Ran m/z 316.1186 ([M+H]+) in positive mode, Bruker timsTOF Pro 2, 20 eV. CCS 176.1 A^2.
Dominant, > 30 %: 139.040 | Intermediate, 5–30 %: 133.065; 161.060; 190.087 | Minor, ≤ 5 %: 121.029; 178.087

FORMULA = C17H17NO5
SMILES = Cc1oc(CNC(=O)C2COc3ccccc3C2)cc1C(=O)O
NAME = 5-{[(3,4-dihydro-2H-1-benzopyran-3-yl)formamido]methyl}-2-methylfuran-3-carboxylic acid
